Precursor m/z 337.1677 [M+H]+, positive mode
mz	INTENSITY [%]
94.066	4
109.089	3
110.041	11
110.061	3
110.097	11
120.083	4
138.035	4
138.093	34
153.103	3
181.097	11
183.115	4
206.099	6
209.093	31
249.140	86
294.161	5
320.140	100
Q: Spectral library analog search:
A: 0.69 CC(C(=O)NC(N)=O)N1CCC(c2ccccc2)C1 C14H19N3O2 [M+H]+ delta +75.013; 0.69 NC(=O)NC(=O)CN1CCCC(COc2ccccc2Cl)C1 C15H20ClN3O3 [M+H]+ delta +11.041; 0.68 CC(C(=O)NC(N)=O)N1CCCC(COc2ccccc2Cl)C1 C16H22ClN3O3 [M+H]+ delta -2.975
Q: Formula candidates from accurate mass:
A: C16H21FN4O3 (+1.9 ppm), C13H26Cl2N6 (+2.4 ppm), C14H23F3N4S (+2.6 ppm), C12H25F4N2O2P (+4.3 ppm); 43 CHNOPSFCl formulas within 10 ppm
Q: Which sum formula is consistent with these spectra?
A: C16H21FN4O3
Q: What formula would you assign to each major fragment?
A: 320.140 C16H19FN3O3+, 249.140 C14H18FN2O+, 209.093 C10H13N2O3+
Q: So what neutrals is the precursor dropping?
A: H3N (ammonia) to 320.140
Q: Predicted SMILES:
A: CC(C(=O)NC(N)=O)N1CCC(C(=O)Nc2ccc(F)cc2)CC1
Q: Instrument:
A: Bruker timsTOF Pro 2
Q: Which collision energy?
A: 20/40/60 eV combined
Q: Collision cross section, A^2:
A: 270.1
